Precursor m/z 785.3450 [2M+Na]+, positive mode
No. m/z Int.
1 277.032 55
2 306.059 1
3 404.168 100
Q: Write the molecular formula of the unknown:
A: C18H22F3N5O
Q: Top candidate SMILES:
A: C1N(C(=O)Nc2ccn(-c3ncccc3C(F)(F)F)n2)C(C(C)C)C1(C)C
Q: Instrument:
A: Bruker timsTOF Pro 2
Q: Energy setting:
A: 60 eV
Q: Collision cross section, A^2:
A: 266.3
